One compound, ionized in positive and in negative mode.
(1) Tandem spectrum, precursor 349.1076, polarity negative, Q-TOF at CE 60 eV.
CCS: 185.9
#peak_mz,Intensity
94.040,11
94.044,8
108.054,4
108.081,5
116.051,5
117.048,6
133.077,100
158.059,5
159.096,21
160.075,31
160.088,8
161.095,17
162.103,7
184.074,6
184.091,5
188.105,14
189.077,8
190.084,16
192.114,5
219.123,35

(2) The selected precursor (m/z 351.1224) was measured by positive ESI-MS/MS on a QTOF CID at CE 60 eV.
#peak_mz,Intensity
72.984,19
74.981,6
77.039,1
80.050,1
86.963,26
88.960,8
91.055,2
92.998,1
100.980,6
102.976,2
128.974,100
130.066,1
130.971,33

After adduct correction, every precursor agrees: 350.1149 from 349.1076 as [M-H]-, 350.1151 from 351.1224 as [M+H]+.
What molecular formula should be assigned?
C16H19ClN4O3
Annotate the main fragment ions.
from the [M-H]- precursor, 219.123 C11H15N4O-; 160.088 C9H10N3-; 160.075 C10H10NO-; 133.077 C8H9N2-; 94.040 C4H4N3-
Propose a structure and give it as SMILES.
COCc1n[nH]c(C2CN(C(=O)c3ccoc3Cl)CC2C2CC2)n1
